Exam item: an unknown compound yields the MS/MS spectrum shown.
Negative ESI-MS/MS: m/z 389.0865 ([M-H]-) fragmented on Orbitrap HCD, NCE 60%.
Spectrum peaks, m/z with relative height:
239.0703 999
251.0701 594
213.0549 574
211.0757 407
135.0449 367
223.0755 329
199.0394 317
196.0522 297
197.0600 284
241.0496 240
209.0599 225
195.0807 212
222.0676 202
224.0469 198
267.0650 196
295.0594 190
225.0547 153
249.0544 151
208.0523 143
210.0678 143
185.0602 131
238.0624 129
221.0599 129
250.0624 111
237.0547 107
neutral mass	390.0951
fragments	295.0594 C17H11O5-; 267.0650 C16H11O4-; 135.0449 C8H7O2-
formula	C19H18O9
smiles	COCc1c(O)c(C(=O)O)c(C)c2c1OC(=O)c1c(C)cc(O)c(CO)c1O2
